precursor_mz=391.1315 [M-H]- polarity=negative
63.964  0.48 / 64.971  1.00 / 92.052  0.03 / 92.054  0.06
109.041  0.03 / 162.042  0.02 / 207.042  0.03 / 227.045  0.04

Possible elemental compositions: C17H23F3N2O3S (+1.6 ppm), C10H26FN6O5PS (-4.9 ppm), C13H19F3N8OS (+8.4 ppm); 147 CHNOPSFCl formulas within 10 ppm. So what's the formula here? C17H23F3N2O3S. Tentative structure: O=S(=O)(CCc1ccc2c(c1)CCO2)NC1CCN(CC(F)(F)F)CC1. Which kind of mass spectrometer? Bruker timsTOF Pro 2. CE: 60 eV. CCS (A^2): 194.8.
